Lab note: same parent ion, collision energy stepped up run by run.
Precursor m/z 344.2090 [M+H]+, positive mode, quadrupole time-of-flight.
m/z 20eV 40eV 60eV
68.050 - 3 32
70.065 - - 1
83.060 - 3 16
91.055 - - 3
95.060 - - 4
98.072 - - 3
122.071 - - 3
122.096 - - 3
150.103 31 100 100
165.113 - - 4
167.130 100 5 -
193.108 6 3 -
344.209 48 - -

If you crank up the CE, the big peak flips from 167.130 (C8H15N4+) to 150.103 (C8H12N3+).
For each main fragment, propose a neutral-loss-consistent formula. 167.130 C8H15N4+, 150.103 C8H12N3+, 83.060 C4H7N2+, 68.050 C4H6N+. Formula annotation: C18H25N5O2. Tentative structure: CCc1nc2n(n1)CCCC2NC(=O)NCCOc1ccccc1C. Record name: 3-{2-ethyl-5H,6H,7H,8H-[1,2,4]triazolo[1,5-a]pyridin-8-yl}-1-[2-(2-methylphenoxy)ethyl]urea.
